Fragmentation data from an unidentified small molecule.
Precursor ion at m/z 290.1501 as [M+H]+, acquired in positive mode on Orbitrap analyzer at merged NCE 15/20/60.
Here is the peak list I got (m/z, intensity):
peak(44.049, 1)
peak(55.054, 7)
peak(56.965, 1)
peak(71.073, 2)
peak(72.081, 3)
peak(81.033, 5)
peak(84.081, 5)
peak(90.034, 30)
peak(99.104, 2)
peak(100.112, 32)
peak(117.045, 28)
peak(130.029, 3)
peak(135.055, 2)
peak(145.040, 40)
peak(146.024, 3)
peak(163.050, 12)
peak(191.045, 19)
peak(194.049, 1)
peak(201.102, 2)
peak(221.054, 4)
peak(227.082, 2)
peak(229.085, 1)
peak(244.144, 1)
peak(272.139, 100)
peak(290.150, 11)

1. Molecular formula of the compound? C15H19N3O3
2. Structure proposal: n1[nH]c(=O)c2ccccc2c1C(=O)N(CC)CC(C)(C)O
